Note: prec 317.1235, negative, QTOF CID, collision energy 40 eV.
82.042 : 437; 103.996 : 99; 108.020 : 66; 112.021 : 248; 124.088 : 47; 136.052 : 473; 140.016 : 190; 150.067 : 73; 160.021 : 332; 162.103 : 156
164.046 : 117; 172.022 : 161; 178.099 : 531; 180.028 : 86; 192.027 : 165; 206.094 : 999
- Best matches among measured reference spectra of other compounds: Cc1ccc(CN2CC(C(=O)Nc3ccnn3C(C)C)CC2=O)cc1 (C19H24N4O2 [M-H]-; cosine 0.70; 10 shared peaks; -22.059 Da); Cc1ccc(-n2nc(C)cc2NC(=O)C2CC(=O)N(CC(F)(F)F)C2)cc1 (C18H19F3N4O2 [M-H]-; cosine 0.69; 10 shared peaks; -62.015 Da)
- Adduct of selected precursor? [M-H]-
- Chemical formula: C13H17F3N4O2
- Assign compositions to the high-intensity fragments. 206.094 C10H12N3O2-, 178.099 C9H12N3O-, 136.052 C6H6N3O-
- Name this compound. 5-oxo-N-[1-(propan-2-yl)-1H-pyrazol-5-yl]-1-(2,2,2-trifluoroethyl)pyrrolidine-3-carboxamide
- 2D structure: CC(C)n1nccc1NC(=O)C1CC(=O)N(CC(F)(F)F)C1
